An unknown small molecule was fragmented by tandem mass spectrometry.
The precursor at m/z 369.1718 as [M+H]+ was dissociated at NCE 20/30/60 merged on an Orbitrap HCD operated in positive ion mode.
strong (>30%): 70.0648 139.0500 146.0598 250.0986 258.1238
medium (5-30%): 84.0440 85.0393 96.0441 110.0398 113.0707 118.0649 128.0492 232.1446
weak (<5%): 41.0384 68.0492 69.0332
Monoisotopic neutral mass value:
368.1649
Elemental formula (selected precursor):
C20H22FN4O2+
Formula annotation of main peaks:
258.1238 C14H16N3O2+; 250.0986 C12H13FN3O2+; 146.0598 C9H8NO+; 139.0500 C6H7N2O2+; 70.0648 C4H8N+
Any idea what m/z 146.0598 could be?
C9H8NO+
Which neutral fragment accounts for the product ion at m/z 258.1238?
C6H6FN
Can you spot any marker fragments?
70.0648 = pyrrolinium (proline/pyrrolidine immonium)
Predicted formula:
C20H21FN4O2
RDB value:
12
Which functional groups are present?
urea; benzene ring; pyrrolidine; aryl fluoride
Which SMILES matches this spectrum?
C(=O)(Nc1ccc(F)cc1)NC1CCN(C(=O)N2CCc3ccccc32)C1
